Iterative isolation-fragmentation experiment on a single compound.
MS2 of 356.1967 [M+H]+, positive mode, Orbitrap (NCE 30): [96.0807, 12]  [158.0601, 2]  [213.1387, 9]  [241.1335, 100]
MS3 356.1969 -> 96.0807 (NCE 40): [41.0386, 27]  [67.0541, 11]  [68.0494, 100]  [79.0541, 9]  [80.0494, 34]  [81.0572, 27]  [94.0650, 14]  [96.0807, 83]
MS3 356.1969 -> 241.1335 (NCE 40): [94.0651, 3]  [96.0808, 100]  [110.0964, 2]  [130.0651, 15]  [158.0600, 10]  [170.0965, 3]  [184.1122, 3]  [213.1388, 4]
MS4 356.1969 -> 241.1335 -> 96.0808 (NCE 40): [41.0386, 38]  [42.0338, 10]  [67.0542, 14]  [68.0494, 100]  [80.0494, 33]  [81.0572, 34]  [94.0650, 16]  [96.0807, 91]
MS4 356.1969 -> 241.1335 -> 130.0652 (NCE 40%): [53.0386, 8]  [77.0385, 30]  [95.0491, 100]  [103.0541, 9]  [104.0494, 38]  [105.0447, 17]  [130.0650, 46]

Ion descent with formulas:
C20H26N3O3+ -(C14H16N2O3)-> C6H10N+
C20H26N3O3+ -(C5H9NO2)-> C15H17N2O+ -(C9H7NO)-> C6H10N+
C20H26N3O3+ -(C5H9NO2)-> C15H17N2O+ -(C6H9NO)-> C9H8N+
What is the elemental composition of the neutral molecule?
C20H25N3O3
Q: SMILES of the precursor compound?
O=C(C1CCCCN1Cc1cc(-c2ccccc2)no1)N1CCOCC1
